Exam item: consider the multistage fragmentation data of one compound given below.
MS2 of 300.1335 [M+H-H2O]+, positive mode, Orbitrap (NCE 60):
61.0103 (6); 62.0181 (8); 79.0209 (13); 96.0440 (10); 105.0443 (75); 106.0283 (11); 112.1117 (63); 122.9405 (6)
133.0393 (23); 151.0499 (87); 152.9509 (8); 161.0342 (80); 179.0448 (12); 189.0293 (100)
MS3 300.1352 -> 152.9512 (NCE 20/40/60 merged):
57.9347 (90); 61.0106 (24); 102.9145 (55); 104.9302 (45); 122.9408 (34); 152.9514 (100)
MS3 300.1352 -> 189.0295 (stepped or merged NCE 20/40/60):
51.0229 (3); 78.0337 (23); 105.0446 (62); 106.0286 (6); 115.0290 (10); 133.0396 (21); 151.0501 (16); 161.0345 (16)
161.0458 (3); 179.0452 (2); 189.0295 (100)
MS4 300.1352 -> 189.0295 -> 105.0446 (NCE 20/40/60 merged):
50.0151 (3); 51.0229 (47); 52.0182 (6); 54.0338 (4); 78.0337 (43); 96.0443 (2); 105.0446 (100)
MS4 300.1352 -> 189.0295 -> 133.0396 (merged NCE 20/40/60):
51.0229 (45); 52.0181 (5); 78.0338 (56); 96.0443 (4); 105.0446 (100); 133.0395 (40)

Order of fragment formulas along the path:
C16H18N3O3+ -(C7H13N)-> C9H5N2O3+ -(C2O2)-> C7H5N2O+
{"formula": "C16H19N3O4", "smiles": "CC(C)(O)C1CCCN1C(=O)c1ccc2[nH]c(=O)c(=O)[nH]c2c1"}
